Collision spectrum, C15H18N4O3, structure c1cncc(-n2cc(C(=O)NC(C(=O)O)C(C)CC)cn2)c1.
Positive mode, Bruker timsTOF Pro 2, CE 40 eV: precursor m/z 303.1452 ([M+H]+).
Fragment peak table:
**Minor** 79.0426 [C5H5N+] / 119.0612 / 174.0667 [C9H8N3O+] / 213.0777 [C11H9N4O+] / 303.1452 [C15H19N4O3+]
**Moderate** 105.0458 / 121.0404 / 144.0566 [C8H6N3+] / 146.0430 / 146.0691 / 190.0648 / 259.1558 [C14H19N4O+]
**Major** 145.0489 / 172.0515 [C9H6N3O+] / 189.0781 [C9H9N4O+] / 257.1405 [C14H17N4O+]
